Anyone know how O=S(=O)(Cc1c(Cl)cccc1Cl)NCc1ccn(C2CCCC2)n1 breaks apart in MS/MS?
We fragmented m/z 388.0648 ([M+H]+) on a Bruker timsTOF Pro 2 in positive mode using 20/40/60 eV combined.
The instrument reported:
149.108 : 1.00; 81.046 : 0.50; 158.977 : 0.38; 388.066 : 0.15; 123.000 : 0.03
Collision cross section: 183.8
